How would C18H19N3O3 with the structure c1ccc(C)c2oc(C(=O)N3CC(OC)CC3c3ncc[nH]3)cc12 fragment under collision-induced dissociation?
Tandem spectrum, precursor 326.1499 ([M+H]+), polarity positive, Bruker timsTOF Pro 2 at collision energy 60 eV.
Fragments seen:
77.039 16
78.034 23
103.054 100
119.061 82
159.045 90
CCS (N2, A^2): 180.1
